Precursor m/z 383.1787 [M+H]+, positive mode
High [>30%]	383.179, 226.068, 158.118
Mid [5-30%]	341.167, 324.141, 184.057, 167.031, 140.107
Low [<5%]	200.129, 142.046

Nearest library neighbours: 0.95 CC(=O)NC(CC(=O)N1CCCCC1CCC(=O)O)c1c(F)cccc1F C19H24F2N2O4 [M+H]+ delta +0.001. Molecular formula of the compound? C19H24F2N2O4. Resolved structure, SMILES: CC(=O)NC(CC(=O)N1CCCC(CCC(=O)O)C1)c1c(F)cccc1F. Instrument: Bruker timsTOF Pro 2. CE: 20 eV. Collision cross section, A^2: 184.2.
